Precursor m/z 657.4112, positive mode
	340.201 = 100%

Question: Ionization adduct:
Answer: [2M+Na]+
Question: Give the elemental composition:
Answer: C18H27N3O2
Question: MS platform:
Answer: Bruker timsTOF Pro 2
Question: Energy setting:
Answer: 20 eV
Question: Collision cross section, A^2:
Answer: 248.4
